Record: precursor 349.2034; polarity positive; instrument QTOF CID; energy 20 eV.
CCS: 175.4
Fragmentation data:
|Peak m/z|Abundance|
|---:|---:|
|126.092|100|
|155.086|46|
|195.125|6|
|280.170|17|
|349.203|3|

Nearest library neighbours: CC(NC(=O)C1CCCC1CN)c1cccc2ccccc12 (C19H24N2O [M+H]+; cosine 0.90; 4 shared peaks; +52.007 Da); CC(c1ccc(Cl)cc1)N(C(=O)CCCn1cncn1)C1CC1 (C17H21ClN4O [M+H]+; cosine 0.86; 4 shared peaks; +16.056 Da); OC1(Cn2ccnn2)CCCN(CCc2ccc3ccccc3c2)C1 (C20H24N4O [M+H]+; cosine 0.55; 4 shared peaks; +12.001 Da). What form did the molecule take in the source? [M+H]+. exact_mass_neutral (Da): 348.1950. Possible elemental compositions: C21H24N4O (+3.2 ppm), C11H22F2N10O (+4.3 ppm), C17H30ClFN2O2 (-5.3 ppm), C19H34Cl2O (-7.3 ppm), C18H30F2O2S (+7.7 ppm); 33 CHNOPSFCl formulas within 10 ppm. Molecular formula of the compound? C21H24N4O. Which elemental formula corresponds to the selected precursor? C21H25N4O+. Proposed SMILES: CC(c1ccc2ccccc2c1)N(C(=O)CCCn1cncn1)C1CC1.
